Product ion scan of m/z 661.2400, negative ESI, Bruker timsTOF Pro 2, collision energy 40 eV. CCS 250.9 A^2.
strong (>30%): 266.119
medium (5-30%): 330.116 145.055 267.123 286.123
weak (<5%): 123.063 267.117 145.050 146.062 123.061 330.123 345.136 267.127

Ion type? [2M-H]-. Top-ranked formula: C18H18FNO4. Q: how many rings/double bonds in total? 10. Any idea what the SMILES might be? COc1cc(CNC(=O)C(C)c2ccccc2F)ccc1C(=O)O. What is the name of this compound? 4-{[2-(2-fluorophenyl)propanamido]methyl}-2-methoxybenzoic acid.
